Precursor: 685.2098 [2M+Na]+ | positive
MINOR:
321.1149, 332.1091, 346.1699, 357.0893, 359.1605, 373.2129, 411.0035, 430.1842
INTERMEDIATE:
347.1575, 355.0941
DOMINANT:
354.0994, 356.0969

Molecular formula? C17H18ClN3O2
Instrument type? Bruker timsTOF Pro 2
Energy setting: 40 eV
Collision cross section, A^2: 249.6
